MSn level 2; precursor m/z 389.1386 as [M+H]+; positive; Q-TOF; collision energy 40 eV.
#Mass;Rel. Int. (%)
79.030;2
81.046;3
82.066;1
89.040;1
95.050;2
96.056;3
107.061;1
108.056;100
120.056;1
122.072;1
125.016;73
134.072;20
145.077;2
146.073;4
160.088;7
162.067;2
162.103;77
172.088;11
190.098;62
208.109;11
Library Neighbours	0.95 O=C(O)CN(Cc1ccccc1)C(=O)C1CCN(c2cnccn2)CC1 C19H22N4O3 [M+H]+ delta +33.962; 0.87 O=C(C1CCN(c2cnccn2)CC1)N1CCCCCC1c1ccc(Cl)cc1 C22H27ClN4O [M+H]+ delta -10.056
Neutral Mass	388.1302
Candidate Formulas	C19H21ClN4O3 (+2.8 ppm), C9H18F6N6O4 (+5.0 ppm), C15H23F3O8 (-8.2 ppm); 137 CHNOPSFCl formulas within 10 ppm
Formula	C19H21ClN4O3
Precursor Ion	C19H22ClN4O3+
Fragments	162.103 C9H12N3+; 125.016 C7H6Cl+; 108.056 C5H6N3+
Diagnostic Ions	125.016 = chlorobenzyl
Groups	carboxylic acid, amide, benzene ring, piperidine, aryl chloride
Smiles	O=C(O)CN(Cc1ccc(Cl)cc1)C(=O)C1CCN(c2cnccn2)CC1
